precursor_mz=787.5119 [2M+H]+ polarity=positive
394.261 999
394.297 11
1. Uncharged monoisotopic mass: 393.2529
2. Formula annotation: C23H31N5O
3. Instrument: Bruker timsTOF Pro 2
4. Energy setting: 20 eV
5. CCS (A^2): 278.0
